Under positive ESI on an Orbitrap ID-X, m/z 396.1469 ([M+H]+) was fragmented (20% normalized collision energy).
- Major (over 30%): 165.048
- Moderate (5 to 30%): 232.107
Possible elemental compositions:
C16H23F2NO8 (+1.1 ppm), C18H20F3N5S (+1.2 ppm), C15H22ClN9S (-2.8 ppm), C10H25ClF2N7O3P (-4.3 ppm), C11H25Cl2F2N7O2 (-4.7 ppm); 60 CHNOPSFCl formulas within 5 ppm
What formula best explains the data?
C18H20F3N5S
Fragment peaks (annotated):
232.107 C10H13F3N3+, 165.048 C8H9N2S+
Inferred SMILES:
Cc1cc(C)nc(NC(=S)N2CCN(c3ccc(C(F)(F)F)cn3)CC2)c1
